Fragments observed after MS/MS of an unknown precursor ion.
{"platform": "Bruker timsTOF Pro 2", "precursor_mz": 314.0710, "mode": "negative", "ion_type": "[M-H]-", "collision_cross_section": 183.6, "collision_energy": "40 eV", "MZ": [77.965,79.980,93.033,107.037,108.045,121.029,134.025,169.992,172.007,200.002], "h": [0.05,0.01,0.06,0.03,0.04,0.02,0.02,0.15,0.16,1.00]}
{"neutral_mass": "315.0777", "fragments": "200.002 C7H6NO4S-, 172.007 C6H6NO3S-, 169.992 C6H4NO3S-, 93.033 C6H5O-, 77.965 NO2S-", "formula": "C13H17NO6S", "groups": "carboxylic acid, sulfonamide, benzene ring", "smiles": "c1cc(S(=O)(=O)NCC(C(=O)O)C(C)C)cc2c1OCO2"}
